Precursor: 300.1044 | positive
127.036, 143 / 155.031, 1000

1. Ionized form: [M+H]+
2. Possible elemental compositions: C14H15F2NO4 (+0.7 ppm), C17H14FNO3 (+4.5 ppm), C12H20F3NS2 (-6.0 ppm), C12H15ClFN5O (+7.4 ppm); 39 CHNOPSFCl formulas within 10 ppm
3. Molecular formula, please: C14H15F2NO4
4. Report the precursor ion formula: C14H16F2NO4+
5. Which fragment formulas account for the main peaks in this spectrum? 155.031 C8H5F2O+; 127.036 C7H5F2+
6. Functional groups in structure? carboxylic acid; amide; benzene ring; morpholine; aryl fluoride
7. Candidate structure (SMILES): N1(C(=O)c2cc(F)c(C)cc2F)CCOC(CC(=O)O)C1
8. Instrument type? Bruker timsTOF Pro 2
9. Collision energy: 40 eV
10. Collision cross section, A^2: 161.5
